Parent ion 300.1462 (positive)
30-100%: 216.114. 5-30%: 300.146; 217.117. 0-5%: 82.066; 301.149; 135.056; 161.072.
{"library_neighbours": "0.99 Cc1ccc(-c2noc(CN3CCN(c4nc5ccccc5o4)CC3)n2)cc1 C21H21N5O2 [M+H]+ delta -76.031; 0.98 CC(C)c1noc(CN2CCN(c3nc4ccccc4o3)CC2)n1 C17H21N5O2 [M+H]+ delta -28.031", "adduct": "[M+H]+", "formula": "C15H17N5O2", "fragments": "216.114 C12H14N3O+, 135.056 C7H7N2O+, 82.066 C5H8N+", "rdbe": "10", "groups": "tertiary amine, benzene ring, piperazine", "name": "2-{4-[(3-methyl-1,2,4-oxadiazol-5-yl)methyl]piperazin-1-yl}-1,3-benzoxazole", "smiles": "Cc1noc(CN2CCN(c3nc4ccccc4o3)CC2)n1", "instrument": "Bruker timsTOF Pro 2", "collision_energy": "20 eV", "ccs": "174.0"}
